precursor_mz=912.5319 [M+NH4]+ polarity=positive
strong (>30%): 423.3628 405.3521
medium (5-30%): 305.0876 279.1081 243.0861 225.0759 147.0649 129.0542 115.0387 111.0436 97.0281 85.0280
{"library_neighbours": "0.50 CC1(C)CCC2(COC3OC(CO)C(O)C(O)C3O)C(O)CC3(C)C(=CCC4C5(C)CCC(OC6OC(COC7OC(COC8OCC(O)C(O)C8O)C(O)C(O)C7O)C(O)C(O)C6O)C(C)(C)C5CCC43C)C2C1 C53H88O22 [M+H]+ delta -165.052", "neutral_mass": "894.4977", "formula": "C47H74O16", "fragments": "423.3628 C30H47O+, 405.3521 C30H45+, 147.0649 C6H11O4+, 129.0542 C6H9O3+, 115.0387 C5H7O3+, 111.0436 C6H7O2+, 97.0281 C5H5O2+, 85.0280 C4H5O2+", "name": "challenge-149", "smiles": "O(C1OC(C)C(O)C(O)C1O)C1C(O)C(C(=O)O)OC(OC2CCC3(C)C(CCC4(C)C3C=CC3=C5CC(C)(C)CC(O)C5(C)CCC34C)C2(C)C)C1OC1OCC(O)C(O)C1O", "instrument": "Orbitrap ID-X", "collision_energy": "20% (normalized)"}
